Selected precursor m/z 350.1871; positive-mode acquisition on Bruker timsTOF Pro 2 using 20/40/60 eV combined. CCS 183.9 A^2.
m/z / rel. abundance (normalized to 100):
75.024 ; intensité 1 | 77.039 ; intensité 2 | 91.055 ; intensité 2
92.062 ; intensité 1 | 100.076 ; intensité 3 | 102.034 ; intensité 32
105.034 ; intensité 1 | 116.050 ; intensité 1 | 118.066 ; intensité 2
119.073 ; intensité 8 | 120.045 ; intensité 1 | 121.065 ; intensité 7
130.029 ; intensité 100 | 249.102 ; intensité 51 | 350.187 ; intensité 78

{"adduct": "[M+H]+", "formula": "C21H23N3O2", "smiles": "C1COC(C)CN1Cc1cccc(CNC(=O)c2cccc(C#N)c2)c1"}
